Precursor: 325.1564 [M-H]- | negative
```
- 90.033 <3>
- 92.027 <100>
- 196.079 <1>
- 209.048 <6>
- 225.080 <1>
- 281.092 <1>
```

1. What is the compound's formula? C19H22N2O3
2. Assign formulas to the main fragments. 209.048 C13H7NO2-; 92.027 C6H4O-; 90.033 C6H4N-
3. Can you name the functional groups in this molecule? amide; methoxy; benzene ring
4. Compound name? N,N-diethyl-3-(2-methoxybenzamido)benzamide
5. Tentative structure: CCN(CC)C(=O)c1cccc(NC(=O)c2ccccc2OC)c1
6. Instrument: Bruker timsTOF Pro 2
7. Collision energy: 60 eV
8. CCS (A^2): 186.6
